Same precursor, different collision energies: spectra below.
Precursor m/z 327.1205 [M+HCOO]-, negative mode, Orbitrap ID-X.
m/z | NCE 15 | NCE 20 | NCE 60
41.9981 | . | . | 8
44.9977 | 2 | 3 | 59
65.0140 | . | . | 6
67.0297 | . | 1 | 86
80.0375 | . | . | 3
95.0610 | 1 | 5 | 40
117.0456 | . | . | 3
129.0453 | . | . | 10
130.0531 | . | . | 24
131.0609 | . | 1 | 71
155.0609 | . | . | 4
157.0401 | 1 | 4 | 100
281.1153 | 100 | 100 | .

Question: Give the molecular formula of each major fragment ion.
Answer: 281.1153 C14H13N6O-; 129.0453 C8H5N2-; 95.0610 C5H7N2-; 67.0297 C3H3N2-
Question: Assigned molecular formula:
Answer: C14H14N6O
Question: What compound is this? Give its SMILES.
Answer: CCn1cc(C(=O)Nc2ccc(-n3ccnn3)cc2)cn1
Question: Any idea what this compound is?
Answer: 1-ethyl-N-[4-(1H-1,2,3-triazol-1-yl)phenyl]-1H-pyrazole-4-carboxamide
